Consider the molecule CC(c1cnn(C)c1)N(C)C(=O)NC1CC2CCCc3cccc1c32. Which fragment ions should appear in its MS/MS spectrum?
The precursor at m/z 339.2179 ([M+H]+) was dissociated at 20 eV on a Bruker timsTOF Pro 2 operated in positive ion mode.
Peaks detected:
• 75.0560/0.08 <C2H7N2O+>
• 109.0767/1.00 <C6H9N2+>
• 157.1012/0.45 <C12H13+>
• 231.1502/0.30 <C14H19N2O+>
• 257.1662/0.16 <C16H21N2O+>
• 339.2202/0.09 <C20H27N4O+>
CCS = 268.7
